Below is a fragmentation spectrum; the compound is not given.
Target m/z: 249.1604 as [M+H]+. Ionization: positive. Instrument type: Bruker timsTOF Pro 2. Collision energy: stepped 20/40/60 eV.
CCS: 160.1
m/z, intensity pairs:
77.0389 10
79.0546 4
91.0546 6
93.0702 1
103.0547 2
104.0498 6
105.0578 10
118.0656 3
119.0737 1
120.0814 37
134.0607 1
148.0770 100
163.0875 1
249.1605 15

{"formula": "C14H20N2O2", "groups": "amide; aniline nitrogen; benzene ring", "smiles": "CN(C)c1cccc(C(=O)NCC2CCCO2)c1"}
